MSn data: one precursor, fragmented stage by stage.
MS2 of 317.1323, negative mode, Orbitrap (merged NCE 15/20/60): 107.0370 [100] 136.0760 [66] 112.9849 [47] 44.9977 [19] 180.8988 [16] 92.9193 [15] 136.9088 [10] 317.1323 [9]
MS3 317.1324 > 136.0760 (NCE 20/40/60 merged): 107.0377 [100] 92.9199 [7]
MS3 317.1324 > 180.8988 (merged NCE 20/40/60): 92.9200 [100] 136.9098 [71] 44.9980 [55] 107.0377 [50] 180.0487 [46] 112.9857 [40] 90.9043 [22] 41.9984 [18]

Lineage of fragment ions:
C17H21N2O2S- -(C9H11NOS)-> C8H10NO-
{"adduct": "[M-H]-", "formula": "C17H22N2O2S", "smiles": "c1(C(C)(C)CNC(=O)Nc2ccc(OCC)cc2)ccsc1"}
